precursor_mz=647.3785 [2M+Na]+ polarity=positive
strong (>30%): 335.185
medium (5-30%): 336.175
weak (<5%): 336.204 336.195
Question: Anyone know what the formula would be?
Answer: C18H24N4O
Question: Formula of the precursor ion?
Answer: C36H48N8NaO2+
Question: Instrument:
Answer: Bruker timsTOF Pro 2
Question: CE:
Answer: 20 eV
Question: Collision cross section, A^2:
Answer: 248.3
